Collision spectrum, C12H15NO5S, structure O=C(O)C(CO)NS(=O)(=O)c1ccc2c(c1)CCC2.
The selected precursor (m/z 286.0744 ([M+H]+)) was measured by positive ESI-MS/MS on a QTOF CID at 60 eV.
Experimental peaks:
ion at 115.054, 1000 [C9H7+]
ion at 91.054, 628 [C7H7+]
ion at 117.070, 208 [C9H9+]
ion at 116.063, 104 [C9H8+]
